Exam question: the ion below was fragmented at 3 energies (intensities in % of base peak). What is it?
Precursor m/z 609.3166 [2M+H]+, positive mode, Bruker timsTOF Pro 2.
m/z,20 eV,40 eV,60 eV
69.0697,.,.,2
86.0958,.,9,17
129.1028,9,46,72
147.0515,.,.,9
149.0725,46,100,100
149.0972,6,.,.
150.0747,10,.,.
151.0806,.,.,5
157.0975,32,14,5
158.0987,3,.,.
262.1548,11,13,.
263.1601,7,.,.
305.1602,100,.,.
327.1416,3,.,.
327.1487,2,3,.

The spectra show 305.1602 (C15H21N4O3+) as the strongest signal at low energy, with 149.0725 (C8H9N2O+) taking its place at high energy.
Fragments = 305.1602 C15H21N4O3+, 262.1548 C14H20N3O2+, 157.0975 C7H13N2O2+, 149.0725 C8H9N2O+, 129.1028 C6H13N2O+, 86.0958 C5H12N+
Formula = C15H20N4O3
Smiles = O=C(Nc1ccc2oc(C)nc2c1)C(NC(N)=O)C(C)CC
